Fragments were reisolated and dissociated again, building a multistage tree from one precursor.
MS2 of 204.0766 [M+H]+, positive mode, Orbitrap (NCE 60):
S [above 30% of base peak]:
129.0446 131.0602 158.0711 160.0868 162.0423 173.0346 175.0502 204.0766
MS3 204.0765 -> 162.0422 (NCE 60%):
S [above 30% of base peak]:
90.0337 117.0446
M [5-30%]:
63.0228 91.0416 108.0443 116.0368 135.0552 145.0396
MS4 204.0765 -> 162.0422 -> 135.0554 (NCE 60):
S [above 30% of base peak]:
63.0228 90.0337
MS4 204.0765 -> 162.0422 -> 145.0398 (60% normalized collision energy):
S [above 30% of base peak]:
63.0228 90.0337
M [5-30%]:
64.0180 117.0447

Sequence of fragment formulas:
C10H10N3O2+ -(C2H4N)-> C8H6N2O2+ -(HO)-> C8H5N2O+
Q: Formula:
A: C10H9N3O2
Q: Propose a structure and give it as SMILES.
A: O=C(O)c1ccc2c(NC)ncnc2c1
Q: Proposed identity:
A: 4-(methylamino)quinazoline-7-carboxylic acid
